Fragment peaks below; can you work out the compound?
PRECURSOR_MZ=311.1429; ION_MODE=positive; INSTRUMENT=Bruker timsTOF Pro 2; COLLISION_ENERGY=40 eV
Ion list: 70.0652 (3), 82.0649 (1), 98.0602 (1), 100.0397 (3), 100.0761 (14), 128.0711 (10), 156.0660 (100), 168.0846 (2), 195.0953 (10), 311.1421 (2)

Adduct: [M+H]+
Fragments: 195.0953 C10H15N2S+, 156.0660 C7H10NO3+, 100.0761 C5H10NO+
Diagnostic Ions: 100.0761 = methylene-morpholinium
Formula: C15H22N2O3S
Rdbe: 6
Smiles: CC(C)(C)c1csc(C2CN(C3CCOC3=O)CCO2)n1
Name: 3-[2-(4-tert-butyl-1,3-thiazol-2-yl)morpholin-4-yl]oxolan-2-one
